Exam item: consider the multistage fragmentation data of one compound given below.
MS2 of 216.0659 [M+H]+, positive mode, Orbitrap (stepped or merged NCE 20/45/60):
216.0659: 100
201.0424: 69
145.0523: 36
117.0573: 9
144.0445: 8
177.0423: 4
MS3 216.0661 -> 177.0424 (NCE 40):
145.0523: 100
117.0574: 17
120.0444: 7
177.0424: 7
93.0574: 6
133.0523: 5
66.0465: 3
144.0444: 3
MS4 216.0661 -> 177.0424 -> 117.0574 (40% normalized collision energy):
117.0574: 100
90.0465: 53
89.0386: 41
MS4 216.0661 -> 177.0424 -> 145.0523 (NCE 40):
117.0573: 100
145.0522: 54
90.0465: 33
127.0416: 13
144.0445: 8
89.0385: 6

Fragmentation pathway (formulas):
C12H10NO3+ -(C3H3)-> C9H7NO3+ -(CO3)-> C8H7N+
C12H10NO3+ -(C3H3)-> C9H7NO3+ -(O2)-> C9H7NO+
- Chemical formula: C12H9NO3
- Give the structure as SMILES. c12nc3c(O)cccc3c(OC)c1cco2
- Title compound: Robustine
- Taxonomic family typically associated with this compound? Rutaceae
